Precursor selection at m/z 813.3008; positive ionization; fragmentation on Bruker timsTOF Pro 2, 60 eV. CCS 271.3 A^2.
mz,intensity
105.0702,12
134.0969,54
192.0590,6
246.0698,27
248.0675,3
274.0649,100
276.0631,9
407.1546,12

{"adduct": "[2M+H]+", "formula": "C22H22N4O2S", "fragments": "246.0698 C12H12N3OS+; 192.0590 C9H10N3S+; 134.0969 C9H12N+; 105.0702 C8H9+", "rdbe": "14", "smiles": "O=C(Nc1nnc(Cc2ccccc2)s1)C1CC(=O)N(CCc2ccccc2)C1"}
